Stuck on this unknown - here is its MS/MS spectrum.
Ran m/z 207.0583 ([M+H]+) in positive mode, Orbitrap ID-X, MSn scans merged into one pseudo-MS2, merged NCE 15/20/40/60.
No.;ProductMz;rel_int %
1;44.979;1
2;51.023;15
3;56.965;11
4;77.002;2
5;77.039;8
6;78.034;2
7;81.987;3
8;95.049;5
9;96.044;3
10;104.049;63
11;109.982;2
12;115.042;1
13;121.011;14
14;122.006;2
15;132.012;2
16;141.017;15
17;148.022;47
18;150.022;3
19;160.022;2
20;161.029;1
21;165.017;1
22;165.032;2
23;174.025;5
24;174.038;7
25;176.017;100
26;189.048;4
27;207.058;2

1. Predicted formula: C10H10N2OS
2. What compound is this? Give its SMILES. CNC(=O)c1sccc1-n1cccc1
